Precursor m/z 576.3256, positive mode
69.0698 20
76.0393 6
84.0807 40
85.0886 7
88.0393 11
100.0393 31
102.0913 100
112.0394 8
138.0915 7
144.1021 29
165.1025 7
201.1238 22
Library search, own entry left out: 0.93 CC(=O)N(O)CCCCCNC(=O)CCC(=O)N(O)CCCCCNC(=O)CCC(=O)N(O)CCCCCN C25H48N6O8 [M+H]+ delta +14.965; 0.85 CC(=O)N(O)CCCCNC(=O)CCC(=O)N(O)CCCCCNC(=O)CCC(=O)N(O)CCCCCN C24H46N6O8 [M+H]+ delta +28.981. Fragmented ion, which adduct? [M+H]+. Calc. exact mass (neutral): 575.3166. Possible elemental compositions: C26H47ClFN7O2S (-0.2 ppm), C23H50FN5O6S2 (-0.6 ppm), C27H48ClFN5O3P (+2.8 ppm), C25H45N5O10 (+2.9 ppm), C22H47ClFN7O7 (-4.6 ppm); 128 CHNOPSFCl formulas within 5 ppm. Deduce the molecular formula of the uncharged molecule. C25H45N5O10. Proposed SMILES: N(O)(CCCCC(=O)O)C(=O)CCC(=O)NCCCCCN(O)C(=O)CCC(=O)NCCCCCN(O)C(C)=O. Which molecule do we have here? MFO-1. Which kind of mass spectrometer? Orbitrap ID-X. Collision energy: NCE 60%.
